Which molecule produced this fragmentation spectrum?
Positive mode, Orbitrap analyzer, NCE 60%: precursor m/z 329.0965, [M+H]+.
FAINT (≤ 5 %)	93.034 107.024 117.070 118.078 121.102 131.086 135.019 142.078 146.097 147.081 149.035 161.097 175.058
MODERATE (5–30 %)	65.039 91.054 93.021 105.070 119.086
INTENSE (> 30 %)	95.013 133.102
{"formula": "C17H16N2O3S", "name": "2-(5-(2-furyl)(1,3,4-oxadiazol-2-ylthio))-1-(2,4,6-trimethylphenyl)ethan-1-one", "smiles": "Cc1cc(C)c(C(=O)CSc2nnc(-c3ccco3)o2)c(C)c1"}
